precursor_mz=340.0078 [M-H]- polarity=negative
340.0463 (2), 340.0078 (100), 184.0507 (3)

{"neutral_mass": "341.0164", "formula": "C16H12BrN3O", "smiles": "[nH]1nccc1-c1ccc(NC(=O)c2ccc(Br)cc2)cc1", "instrument": "Orbitrap ID-X", "collision_energy": "NCE 20%"}
